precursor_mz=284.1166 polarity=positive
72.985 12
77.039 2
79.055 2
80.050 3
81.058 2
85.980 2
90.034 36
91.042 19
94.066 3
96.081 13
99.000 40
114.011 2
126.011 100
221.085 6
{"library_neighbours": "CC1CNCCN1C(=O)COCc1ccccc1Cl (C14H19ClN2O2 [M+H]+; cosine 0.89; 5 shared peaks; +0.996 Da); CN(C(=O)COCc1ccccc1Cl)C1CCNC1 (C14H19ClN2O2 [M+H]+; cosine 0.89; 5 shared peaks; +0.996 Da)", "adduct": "[M+H]+", "candidate_formulas": "C10H21NO6S (+1.3 ppm), C13H18ClN3O2 (+2.0 ppm), C11H17N5O2S (-3.4 ppm); 22 CHNOPSFCl formulas within 10 ppm", "formula": "C13H18ClN3O2", "groups": "amide; alcohol; tertiary amine; pyridine; piperidine; aryl chloride", "name": "2-{1-[(3-chloropyridin-4-yl)methyl]-3-hydroxypiperidin-3-yl}acetamide", "smiles": "NC(=O)CC1(O)CCCN(Cc2ccncc2Cl)C1", "instrument": "Bruker timsTOF Pro 2", "collision_energy": "60 eV", "ccs": "161.0"}
